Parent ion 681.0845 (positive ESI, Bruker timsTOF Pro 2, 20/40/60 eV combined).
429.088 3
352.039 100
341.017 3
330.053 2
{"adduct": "[2M+Na]+", "neutral_mass": "329.0482", "formula": "C12H12FN3O5S"}
